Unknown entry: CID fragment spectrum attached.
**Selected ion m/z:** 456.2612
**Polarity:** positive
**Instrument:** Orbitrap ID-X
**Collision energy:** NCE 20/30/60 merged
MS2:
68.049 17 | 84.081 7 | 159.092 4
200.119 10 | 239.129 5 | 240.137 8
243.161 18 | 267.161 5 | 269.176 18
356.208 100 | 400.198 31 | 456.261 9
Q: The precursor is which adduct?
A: [M+H]+
Q: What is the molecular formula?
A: C24H33N5O4
Q: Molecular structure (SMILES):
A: Cc1cc(N2CCN(C3CC(C(=O)O)N(C(=O)OC(C)(C)C)C3)CC2)n(-c2ccccc2)n1
